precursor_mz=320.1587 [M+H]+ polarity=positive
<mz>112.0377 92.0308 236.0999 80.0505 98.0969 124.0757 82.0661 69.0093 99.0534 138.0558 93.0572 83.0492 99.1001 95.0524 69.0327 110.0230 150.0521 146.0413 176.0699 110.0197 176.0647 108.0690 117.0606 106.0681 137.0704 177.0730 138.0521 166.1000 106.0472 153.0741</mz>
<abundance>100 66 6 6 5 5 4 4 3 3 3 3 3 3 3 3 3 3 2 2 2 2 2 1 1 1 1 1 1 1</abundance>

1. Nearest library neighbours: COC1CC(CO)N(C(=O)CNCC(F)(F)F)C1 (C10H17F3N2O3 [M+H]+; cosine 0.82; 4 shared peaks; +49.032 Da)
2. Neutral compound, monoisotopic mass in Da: 319.1508
3. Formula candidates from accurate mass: C14H20F3N3O2 (+2.1 ppm), C16H21N3O4 (-5.6 ppm), C16H27ClFNS (-7.1 ppm), C13H26N3O2PS (+9.7 ppm); 32 CHNOPSFCl formulas within 10 ppm
4. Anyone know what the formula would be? C14H20F3N3O2
5. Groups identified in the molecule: tertiary amine, piperidine, trifluoromethyl
6. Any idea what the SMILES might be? FC(F)(F)CN1CCC(c2nc(C3CCOCC3)no2)CC1
7. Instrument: Bruker timsTOF Pro 2
8. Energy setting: 60 eV
9. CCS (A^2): 177.5
